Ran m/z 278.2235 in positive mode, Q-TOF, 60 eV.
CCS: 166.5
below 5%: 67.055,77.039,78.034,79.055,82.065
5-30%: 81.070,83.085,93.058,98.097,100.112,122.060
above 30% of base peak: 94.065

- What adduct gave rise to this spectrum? [M+H]+
- Neutral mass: 277.2154
- Which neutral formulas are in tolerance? C13H28FN3O2 (-1.2 ppm), C16H27N3O (+2.9 ppm), C9H24FN9 (+8.5 ppm), C13H31N3OS (-9.2 ppm); 6 CHNOPSFCl formulas within 10 ppm
- Suggest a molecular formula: C16H27N3O
- Interpret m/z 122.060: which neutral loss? C9H20N2
- Functional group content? urea
- Structure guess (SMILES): C1CCCN(C(=O)NC(C)CCc2cccn2C)CC1
